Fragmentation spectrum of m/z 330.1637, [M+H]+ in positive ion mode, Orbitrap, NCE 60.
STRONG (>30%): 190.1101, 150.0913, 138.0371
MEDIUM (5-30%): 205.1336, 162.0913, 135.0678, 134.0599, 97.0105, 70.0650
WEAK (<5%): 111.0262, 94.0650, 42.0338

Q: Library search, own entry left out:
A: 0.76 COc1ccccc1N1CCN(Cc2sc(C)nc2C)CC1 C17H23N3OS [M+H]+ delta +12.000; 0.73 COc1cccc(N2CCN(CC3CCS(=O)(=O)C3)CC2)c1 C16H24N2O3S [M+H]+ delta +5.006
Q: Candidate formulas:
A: C18H23N3OS (+0.7 ppm), C14H26ClF2NO3 (-1.5 ppm), C17H25ClFNO2 (+1.9 ppm), C8H24FN9S2 (-4.8 ppm); 21 CHNOPSFCl formulas within 5 ppm
Q: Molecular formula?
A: C18H23N3OS
Q: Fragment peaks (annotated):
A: 205.1336 C12H17N2O+; 190.1101 C11H14N2O+; 162.0913 C10H12NO+; 150.0913 C9H12NO+; 138.0371 C7H8NS+; 135.0678 C8H9NO+; 134.0599 C8H8NO+; 70.0650 C4H8N+
Q: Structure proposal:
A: COc1ccccc1N1CCN(Cc2nc3c(s2)CCC3)CC1
Q: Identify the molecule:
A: 1-({4H,5H,6H-cyclopenta[d][1,3]thiazol-2-yl}methyl)-4-(2-methoxyphenyl)piperazine
